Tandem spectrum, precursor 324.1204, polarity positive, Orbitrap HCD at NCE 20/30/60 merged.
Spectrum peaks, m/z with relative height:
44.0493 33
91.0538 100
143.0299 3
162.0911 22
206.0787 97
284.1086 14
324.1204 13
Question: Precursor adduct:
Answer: [M+H]+
Question: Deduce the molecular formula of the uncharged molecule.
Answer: C17H16F3NO2
Question: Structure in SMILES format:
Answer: O=C(Cc1ccccc1)NCCOc1cccc(C(F)(F)F)c1
